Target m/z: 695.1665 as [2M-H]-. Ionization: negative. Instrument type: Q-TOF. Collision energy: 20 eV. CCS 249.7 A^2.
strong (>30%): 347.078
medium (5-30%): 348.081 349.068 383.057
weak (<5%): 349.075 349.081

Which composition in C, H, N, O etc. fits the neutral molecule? C16H14F2N4OS. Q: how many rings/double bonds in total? 11.
